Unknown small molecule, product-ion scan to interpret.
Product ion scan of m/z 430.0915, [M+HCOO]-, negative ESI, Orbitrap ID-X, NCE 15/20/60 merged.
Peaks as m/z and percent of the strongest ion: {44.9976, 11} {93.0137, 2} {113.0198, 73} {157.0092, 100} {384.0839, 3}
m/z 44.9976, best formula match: CHO2-
Which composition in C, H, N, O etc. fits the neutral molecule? C18H15F4NO4
Calculate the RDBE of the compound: 10
Predicted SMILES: O=C(NCCOCCOC(=O)c1ccc(F)c(F)c1)c1ccc(F)c(F)c1
